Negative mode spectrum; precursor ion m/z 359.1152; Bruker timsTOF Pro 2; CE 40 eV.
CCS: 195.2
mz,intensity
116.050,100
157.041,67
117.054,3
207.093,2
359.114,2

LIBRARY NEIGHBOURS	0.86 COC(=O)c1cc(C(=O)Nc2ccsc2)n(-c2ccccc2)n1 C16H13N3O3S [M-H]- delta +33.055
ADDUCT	[M-H]-
FORMULA	C20H16N4O3
PRECURSOR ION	C20H15N4O3-
GROUPS	ester, amide, methoxy, benzene ring, indole, pyrazole
SMILES	COC(=O)c1cc(C(=O)Nc2ccc3[nH]ccc3c2)n(-c2ccccc2)n1
